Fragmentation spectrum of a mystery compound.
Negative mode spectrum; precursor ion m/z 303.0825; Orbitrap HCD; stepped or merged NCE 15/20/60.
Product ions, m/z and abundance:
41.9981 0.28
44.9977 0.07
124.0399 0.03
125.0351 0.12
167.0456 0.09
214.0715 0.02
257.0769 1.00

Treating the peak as [M+HCOO]- leaves a neutral of 303.0825 - 44.9982 = 258.0843 Da.
Candidates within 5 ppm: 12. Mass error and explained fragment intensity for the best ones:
C11H15FN2O2S +1.8 ppm, 36%
C8H16F2N2O3S -2.6 ppm, 84%
C10H14N2O6 -3.4 ppm, 100%
C6H10F4N6O -3.6 ppm, 94%
C9H20FO3PS -4.6 ppm, 72%
The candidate C10H14N2O6 wins on explained fragment intensity; error -3.4 ppm, RDBE 5.
With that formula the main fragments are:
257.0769 C10H13N2O6-, loss of formic acid from the adduct (CH2O2)
167.0456 C7H7N2O3-, loss of C4H8O5
125.0351 C5H5N2O2-, loss of C6H10O6
41.9981 CNO-, loss of C10H15NO7; cyanate
These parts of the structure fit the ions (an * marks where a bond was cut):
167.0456 *C(O)C(*)n1cc(C)c(=O)[nH]c1=O
125.0351 *n1cc(C)c(=O)[nH]c1=O
The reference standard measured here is 5-Methyluridine, C10H14N2O6, Cc1cn(C2OC(CO)C(O)C2O)c(=O)[nH]c1=O.
